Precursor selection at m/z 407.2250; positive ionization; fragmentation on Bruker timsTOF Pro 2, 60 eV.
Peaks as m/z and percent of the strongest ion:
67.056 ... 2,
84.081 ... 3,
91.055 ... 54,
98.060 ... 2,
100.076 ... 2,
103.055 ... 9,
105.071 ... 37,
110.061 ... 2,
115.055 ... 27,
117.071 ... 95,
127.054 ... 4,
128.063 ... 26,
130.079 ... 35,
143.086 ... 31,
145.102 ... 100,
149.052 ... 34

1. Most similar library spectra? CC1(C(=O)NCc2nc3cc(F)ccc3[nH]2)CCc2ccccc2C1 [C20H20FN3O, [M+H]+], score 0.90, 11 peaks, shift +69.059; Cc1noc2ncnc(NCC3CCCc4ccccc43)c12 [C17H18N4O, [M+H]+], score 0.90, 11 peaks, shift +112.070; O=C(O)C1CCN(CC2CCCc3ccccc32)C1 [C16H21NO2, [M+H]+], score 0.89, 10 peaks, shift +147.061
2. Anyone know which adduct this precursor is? [M+H]+
3. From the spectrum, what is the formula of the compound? C24H27FN4O
4. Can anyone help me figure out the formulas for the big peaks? 149.052 C8H6FN2+, 127.054 C10H7+
5. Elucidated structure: O=C(NCc1nc2cc(F)ccc2[nH]1)C1CCN(CC2CCCc3ccccc32)C1
